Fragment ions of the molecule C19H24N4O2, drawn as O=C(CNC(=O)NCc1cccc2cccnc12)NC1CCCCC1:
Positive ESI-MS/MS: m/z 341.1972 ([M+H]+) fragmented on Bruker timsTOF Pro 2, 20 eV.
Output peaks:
185.072 999 C11H9N2O+
142.066 146 C10H8N+
157.134 123 C8H17N2O+
341.198 54 C19H25N4O2+
159.093 33 C10H11N2+
242.093 31 C13H12N3O2+
